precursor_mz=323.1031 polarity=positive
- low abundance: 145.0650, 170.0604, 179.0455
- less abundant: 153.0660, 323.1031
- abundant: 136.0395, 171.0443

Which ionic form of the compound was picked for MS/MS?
[M+H]+
What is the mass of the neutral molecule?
322.0954
Predicted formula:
C18H14N2O4
Formula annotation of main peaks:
179.0455 C8H7N2O3+, 171.0443 C11H7O2+, 170.0604 C11H8NO+, 153.0660 C7H9N2O2+, 136.0395 C7H6NO2+
Rings/DBs:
13
Is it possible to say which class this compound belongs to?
Benzenoids > Naphthalenes > Naphthalenecarboxylic acids and derivatives
Proposed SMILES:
O=C(NN=Cc1ccc(O)c(O)c1)c1cc2ccccc2cc1O
Name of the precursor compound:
Dynasore
Instrument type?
Orbitrap ID-X
Collision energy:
30% (normalized)
